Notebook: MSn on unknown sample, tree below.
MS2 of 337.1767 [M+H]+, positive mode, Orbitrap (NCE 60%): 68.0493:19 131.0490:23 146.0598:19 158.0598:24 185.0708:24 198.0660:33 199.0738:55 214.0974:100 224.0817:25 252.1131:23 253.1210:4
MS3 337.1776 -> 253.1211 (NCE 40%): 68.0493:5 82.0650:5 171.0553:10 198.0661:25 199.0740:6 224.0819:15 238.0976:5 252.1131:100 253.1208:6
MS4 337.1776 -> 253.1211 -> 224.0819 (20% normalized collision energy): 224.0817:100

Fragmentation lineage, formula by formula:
C18H21N6O+ -(C3H6N3)-> C15H15N3O+ -(C2H5)-> C13H10N3O+
Q: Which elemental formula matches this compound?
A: C18H20N6O
Q: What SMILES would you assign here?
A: COc1ccccc1-c1ccc(N2CCC(n3ccnn3)CC2)nn1
Q: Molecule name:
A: 3-(2-methoxyphenyl)-6-[4-(1H-1,2,3-triazol-1-yl)piperidin-1-yl]pyridazine
